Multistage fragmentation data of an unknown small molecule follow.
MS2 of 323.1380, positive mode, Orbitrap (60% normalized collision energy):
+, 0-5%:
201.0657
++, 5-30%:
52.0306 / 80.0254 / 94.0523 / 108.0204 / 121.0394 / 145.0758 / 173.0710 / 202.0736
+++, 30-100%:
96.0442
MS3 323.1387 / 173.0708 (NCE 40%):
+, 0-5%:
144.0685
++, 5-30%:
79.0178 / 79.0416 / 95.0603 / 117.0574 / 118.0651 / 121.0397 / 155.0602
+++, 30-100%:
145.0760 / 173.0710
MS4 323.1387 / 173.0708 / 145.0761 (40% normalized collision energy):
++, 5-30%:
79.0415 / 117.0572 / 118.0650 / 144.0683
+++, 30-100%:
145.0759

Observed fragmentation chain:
C19H19N2O3+, minus C9H10O2 gives C10H9N2O+, minus CO gives C9H9N2+
Which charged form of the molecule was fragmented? [M+H]+. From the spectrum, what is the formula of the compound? C19H18N2O3. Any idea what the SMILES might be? Cc1ccc(C)c(OCc2ccc(C(=O)Nc3ccncc3)o2)c1.
